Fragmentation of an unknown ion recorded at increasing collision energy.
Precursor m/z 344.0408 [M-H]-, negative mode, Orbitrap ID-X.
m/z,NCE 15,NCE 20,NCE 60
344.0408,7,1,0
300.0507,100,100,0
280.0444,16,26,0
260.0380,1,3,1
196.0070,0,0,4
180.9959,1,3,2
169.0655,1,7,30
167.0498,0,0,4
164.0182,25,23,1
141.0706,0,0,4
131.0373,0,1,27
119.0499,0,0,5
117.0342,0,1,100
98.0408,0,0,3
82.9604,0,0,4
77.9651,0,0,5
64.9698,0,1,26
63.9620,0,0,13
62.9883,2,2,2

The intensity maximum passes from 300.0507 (C13H12F2NO3S-) at low energy to 117.0342 (C8H5O-) at high energy.
FORMULA	C14H13F2NO5S
SMILES	O=C(O)C1CN(S(=O)(=O)c2cc3ccccc3o2)CCC1(F)F
